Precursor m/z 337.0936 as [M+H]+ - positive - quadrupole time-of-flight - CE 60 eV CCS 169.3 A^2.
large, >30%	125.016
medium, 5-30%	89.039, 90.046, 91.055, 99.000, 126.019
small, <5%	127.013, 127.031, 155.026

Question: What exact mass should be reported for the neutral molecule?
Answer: 336.0852
Question: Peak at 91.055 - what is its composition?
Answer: C7H7+
Question: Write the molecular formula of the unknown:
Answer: C14H16ClF3N2O2
Question: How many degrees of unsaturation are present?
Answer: 6
Question: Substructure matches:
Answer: amide, methoxy, tertiary amine, benzene ring, pyrrolidine, trifluoromethyl, aryl chloride
Question: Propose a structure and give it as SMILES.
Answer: COc1ccc(Cl)cc1CN1CC(C(N)=O)C(C(F)(F)F)C1
